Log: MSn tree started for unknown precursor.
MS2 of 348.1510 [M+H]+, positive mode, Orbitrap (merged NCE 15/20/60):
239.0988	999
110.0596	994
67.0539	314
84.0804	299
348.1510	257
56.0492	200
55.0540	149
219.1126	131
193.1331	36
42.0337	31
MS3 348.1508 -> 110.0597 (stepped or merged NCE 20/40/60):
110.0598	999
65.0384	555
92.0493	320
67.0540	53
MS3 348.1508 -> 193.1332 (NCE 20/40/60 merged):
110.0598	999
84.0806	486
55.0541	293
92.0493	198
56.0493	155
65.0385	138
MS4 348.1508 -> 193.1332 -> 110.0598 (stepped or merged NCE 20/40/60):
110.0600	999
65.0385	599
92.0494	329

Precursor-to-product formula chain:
C18H20F2N3O2+ -(C12H12F2N2O)-> C6H8NO+
C18H20F2N3O2+ -(C7H3F2NO)-> C11H17N2O+ -(C5H9N)-> C6H8NO+
- Write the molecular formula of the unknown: C18H19F2N3O2
- Candidate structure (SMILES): Cc1cccc(OC2CCN(C(=O)Nc3c(F)cccc3F)CC2)n1
